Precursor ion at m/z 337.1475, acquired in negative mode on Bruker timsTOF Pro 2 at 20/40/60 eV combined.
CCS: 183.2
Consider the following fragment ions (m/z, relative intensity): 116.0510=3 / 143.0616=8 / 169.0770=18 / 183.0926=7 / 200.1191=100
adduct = [M-H]-
formula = C19H19FN4O
smiles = C(C)C(NC(=O)Nc1ccc(F)cc1)c1nc(-c2ccccc2)c[nH]1
